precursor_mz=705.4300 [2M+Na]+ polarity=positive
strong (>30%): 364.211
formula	C19H27N5O
instrument	Bruker timsTOF Pro 2
collision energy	20 eV
ccs	271.2
